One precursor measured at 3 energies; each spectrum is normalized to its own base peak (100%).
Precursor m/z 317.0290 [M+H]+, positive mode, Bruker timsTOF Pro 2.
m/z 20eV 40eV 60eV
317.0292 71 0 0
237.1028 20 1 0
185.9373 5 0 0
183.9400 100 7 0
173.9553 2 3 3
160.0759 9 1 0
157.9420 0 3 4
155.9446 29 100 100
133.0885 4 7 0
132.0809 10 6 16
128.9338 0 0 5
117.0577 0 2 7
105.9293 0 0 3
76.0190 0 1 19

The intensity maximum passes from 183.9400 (C6H3BrNO+) at low energy to 155.9446 (C5H3BrN+) at high energy.
FRAGMENTS: 237.1028 C15H13N2O+, 183.9400 C6H3BrNO+, 155.9446 C5H3BrN+, 132.0809 C9H10N+, 76.0190 C5H2N+
FORMULA: C15H13BrN2O
SMILES: Cc1ccc2c(c1)N(C(=O)c1ncccc1Br)CC2
NAME: 1-(3-bromopyridine-2-carbonyl)-6-methyl-2,3-dihydro-1H-indole
